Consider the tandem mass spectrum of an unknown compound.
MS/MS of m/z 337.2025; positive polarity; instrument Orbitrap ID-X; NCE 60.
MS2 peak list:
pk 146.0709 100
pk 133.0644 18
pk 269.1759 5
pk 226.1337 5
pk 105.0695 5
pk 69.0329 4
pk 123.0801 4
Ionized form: [M+H]+. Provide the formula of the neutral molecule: C20H24N4O. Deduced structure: Cc1cc(C)cc(C(=O)NCCc2nc3cccnc3n2C(C)C)c1. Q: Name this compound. 3,5-DIMETHYL-N-{2-[3-(PROPAN-2-YL)-3H-IMIDAZO[4,5-B]PYRIDIN-2-YL]ETHYL}BENZAMIDE.
